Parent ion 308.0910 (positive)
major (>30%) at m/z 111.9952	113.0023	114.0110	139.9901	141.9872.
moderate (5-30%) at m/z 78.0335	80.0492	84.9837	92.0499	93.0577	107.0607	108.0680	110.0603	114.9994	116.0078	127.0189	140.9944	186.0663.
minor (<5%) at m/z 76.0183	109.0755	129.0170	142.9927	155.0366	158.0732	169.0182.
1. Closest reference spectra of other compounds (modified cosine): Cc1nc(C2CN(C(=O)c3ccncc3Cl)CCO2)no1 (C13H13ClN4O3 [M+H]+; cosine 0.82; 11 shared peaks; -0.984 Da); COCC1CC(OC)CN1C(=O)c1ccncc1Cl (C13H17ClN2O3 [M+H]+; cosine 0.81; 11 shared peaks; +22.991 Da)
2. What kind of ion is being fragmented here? [M+H]+
3. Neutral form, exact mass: 307.0836
4. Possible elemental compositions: C13H14ClN5O2 (+0.4 ppm), C11H18FN3O2S2 (+4.2 ppm), C12H18ClNO6 (+4.7 ppm), C14H17N3OS2 (+7.9 ppm); 56 CHNOPSFCl formulas within 10 ppm
5. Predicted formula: C13H14ClN5O2
6. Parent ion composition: C13H15ClN5O2+
7. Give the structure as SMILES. COC1CN(C(=O)c2ccncc2Cl)CC1c1c[nH]nn1
8. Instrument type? Bruker timsTOF Pro 2
9. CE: 40 eV
10. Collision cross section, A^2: 172.0
